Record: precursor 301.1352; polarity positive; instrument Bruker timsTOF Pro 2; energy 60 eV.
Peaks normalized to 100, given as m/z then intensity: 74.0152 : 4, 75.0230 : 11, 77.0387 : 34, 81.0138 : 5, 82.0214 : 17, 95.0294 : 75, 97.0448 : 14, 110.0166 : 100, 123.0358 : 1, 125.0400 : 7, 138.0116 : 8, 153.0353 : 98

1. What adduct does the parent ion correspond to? [M+H]+
2. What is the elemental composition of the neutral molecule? C17H17FN2O2
3. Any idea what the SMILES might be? COc1ccc(C(=O)N(Cc2ccccn2)C2CC2)c(F)c1
